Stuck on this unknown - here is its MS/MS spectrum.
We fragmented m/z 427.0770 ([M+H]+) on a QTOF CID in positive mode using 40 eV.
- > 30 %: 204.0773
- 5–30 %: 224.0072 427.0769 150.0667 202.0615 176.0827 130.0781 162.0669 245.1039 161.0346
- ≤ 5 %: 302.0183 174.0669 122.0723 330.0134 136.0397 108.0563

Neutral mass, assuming [M+H]+: 427.0770 - 1.0073 = 426.0697 Da.
The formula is C20H19BrN4O2 (+1.4 ppm, RDBE 13).
Proposed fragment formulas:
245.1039 C12H13N4O2+, loss of C8H7Br
224.0072 C10H11BrN+, loss of C10H9N3O2
204.0773 C10H10N3O2+, loss of C10H10BrN
202.0615 C10H8N3O2+, loss of C10H12BrN
176.0827 C9H10N3O+, loss of C11H10BrNO
174.0669 C9H8N3O+, loss of C11H12BrNO
162.0669 C8H8N3O+, loss of C12H12BrNO
161.0346 C8H5N2O2+, loss of C12H15BrN2
130.0781 C10H10+, loss of C10H10BrN4O2
Substructures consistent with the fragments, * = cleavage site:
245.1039 *C(C)N(*)C(=O)c1ccc(=O)n(-c2cnn(C)c2)c1
224.0072 *N1Cc2cc(Br)ccc2CC1C
204.0773 *C(=O)c1ccc(=O)n(-c2cnn(C)c2)c1
202.0615 *C(=O)c1ccc(=O)n(-c2cnn(C)c2)c1
Annotation: c1(C(=O)N2Cc3cc(Br)ccc3CC2C)ccc(=O)n(-c2cnn(C)c2)c1, C20H19BrN4O2
